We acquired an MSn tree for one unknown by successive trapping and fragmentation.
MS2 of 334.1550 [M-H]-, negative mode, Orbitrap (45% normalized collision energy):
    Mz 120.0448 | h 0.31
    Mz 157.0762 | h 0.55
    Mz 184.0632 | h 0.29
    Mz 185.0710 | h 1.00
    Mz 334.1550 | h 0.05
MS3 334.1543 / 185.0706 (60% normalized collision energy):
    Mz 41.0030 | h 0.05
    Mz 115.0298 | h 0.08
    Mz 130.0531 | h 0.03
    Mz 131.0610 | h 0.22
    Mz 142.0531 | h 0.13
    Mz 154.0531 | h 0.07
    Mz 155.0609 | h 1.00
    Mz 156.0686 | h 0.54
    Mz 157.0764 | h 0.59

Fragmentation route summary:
C20H20N3O2-, minus C9H11NO gives C11H9N2O-
Formula: C20H21N3O2
Smiles: CCOc1ccc(N2CC(c3nc4ccc(C)cc4[nH]3)CC2=O)cc1
